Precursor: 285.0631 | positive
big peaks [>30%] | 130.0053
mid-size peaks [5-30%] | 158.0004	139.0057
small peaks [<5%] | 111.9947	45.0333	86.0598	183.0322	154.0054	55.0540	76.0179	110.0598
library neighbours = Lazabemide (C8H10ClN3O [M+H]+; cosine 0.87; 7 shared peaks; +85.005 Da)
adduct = [M+H]+
formula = C12H13ClN2O4
fragments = 139.0057 C6H4ClN2+; 111.9947 C5H3ClN+; 86.0598 C4H8NO+; 45.0333 C2H5O+
rdbe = 7
smiles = O=C(O)CC1COCCN1C(=O)c1ccc(Cl)cn1
name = 2-[4-(5-chloropyridine-2-carbonyl)morpholin-3-yl]acetic acid
instrument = Orbitrap ID-X
collision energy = NCE 60
